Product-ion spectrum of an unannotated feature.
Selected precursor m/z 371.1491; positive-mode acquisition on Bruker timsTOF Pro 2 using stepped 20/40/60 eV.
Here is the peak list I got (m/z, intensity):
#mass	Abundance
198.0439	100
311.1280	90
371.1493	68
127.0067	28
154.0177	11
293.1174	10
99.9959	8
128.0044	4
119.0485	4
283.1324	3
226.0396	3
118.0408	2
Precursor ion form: [M+H]+
Theoretical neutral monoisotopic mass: 370.1408
Best-matching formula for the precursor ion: C16H24ClN4O4+
Fragment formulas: 311.1280 C14H20ClN4O2+; 293.1174 C14H18ClN4O+; 283.1324 C13H20ClN4O+; 198.0439 C8H9ClN3O+; 154.0177 C6H5ClN3+
m/z 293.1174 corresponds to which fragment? C14H18ClN4O+
Which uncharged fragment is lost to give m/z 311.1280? C2H4O2
What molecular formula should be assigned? C16H23ClN4O4
From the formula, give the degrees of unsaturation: 7
Can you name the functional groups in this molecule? ester; amide; methoxy; aniline nitrogen; morpholine; pyrimidine; aryl chloride
Can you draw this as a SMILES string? O1CCN(c2ncc(Cl)c(C(=O)NC(CC(C)C)C(=O)OC)n2)CC1
